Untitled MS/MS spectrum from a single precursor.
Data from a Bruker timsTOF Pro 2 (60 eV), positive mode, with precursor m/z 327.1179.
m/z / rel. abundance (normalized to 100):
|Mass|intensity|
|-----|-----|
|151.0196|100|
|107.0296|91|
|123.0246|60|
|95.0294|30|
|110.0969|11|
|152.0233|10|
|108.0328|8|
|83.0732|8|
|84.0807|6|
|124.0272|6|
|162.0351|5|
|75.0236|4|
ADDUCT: [M+H]+
DIAGNOSTIC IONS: 84.0807 = tetrahydropyridinium (piperidine type)
FORMULA: C15H19FN2O3S
RDBE: 7
NAME: 2-{1-[(5-fluoro-1-benzofuran-2-yl)sulfonyl]piperidin-2-yl}ethan-1-amine
SMILES: NCCC1CCCCN1S(=O)(=O)c1cc2cc(F)ccc2o1
